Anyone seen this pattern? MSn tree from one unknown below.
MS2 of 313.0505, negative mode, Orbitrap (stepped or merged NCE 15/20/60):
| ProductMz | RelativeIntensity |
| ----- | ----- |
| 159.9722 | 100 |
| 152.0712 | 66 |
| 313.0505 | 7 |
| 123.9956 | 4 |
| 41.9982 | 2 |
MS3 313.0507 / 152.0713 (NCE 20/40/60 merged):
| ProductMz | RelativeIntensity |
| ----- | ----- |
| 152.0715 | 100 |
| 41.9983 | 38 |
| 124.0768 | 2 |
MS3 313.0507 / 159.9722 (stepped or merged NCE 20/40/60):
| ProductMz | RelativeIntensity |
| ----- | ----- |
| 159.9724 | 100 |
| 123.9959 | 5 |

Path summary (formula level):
C14H15Cl2N2O2-, minus C6H5Cl2N gives C8H10NO2-
C14H15Cl2N2O2-, minus C8H11NO2 gives C6H4Cl2N-
{"adduct": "[M-H]-", "formula": "C14H16Cl2N2O2", "smiles": "c1c(NC(=O)C2CCCCC2C(N)=O)ccc(Cl)c1Cl", "name": "Lu AF21934"}
